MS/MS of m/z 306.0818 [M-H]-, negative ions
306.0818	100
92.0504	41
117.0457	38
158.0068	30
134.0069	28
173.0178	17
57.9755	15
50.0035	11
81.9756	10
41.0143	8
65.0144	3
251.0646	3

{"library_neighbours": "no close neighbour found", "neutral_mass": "307.0892", "formula": "C16H13N5S", "smiles": "Nc1[nH]nc(Nc2ccccc2)c1-c1nc2ccccc2s1", "instrument": "Orbitrap ID-X, MSn scans merged into one pseudo-MS2", "collision_energy": "merged NCE 20/40/60"}
